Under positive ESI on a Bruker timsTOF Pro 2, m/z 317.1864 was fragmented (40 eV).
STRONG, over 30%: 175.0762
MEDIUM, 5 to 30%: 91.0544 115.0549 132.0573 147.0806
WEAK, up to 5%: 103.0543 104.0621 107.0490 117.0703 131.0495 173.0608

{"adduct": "[M+H]+", "formula": "C18H24N2O3", "smiles": "C1(NC(=O)c2ccc(OC)c(C3CC3)c2)CCC(=O)NC1(C)C"}
